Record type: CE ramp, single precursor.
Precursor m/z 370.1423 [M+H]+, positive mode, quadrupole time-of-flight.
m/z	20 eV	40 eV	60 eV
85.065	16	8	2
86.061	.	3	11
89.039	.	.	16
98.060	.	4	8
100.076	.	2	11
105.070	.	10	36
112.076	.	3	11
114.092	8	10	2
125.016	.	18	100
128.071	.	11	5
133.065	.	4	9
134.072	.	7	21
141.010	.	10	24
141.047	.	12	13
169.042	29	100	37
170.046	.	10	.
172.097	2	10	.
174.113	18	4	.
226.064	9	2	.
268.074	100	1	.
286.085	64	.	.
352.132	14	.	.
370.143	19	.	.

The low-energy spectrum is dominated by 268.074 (C13H15ClNO3+), the high-energy spectrum by 125.016 (C7H6Cl+).
Question: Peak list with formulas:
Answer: 352.132 C18H23ClNO4+, 286.085 C13H17ClNO4+, 268.074 C13H15ClNO3+, 174.113 C8H16NO3+, 169.042 C9H10ClO+, 141.047 C8H10Cl+, 141.010 C7H6ClO+, 128.071 C6H10NO2+
Question: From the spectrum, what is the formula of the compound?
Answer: C18H24ClNO5
Question: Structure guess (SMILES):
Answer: O=C(C(C)Oc1ccc(Cl)cc1C)N(CCC(=O)O)C1CCOCC1
Question: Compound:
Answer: 3-[2-(4-chloro-2-methylphenoxy)-N-(oxan-4-yl)propanamido]propanoic acid
